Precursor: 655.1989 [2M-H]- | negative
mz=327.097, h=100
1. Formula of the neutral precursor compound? C15H15F3N2O3
2. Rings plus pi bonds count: 8
3. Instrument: Bruker timsTOF Pro 2
4. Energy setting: 20 eV
5. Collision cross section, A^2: 235.8
